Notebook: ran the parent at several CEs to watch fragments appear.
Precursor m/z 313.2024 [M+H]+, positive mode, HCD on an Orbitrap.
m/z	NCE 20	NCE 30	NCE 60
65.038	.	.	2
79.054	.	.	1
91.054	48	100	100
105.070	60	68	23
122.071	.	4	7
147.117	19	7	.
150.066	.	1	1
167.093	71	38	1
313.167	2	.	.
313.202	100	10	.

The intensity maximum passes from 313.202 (C18H25N4O+) at low energy to 91.054 (C7H7+) at high energy.
Question: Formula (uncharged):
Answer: C18H24N4O
Question: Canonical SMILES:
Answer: C1Cn2ncnc2CC1C(=O)NC(CC(C)C)c1ccccc1
